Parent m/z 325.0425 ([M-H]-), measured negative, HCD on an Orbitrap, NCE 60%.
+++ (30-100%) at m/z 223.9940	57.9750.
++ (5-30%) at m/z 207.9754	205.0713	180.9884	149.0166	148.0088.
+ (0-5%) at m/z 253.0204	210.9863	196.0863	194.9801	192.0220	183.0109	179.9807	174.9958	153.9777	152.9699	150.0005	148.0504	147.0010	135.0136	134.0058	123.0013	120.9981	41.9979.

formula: C12H14N4O3S2
fragments: 207.9754 C8H4N2OS2-, 180.9884 C7H5N2S2-, 41.9979 CNO-
rdbe: 8
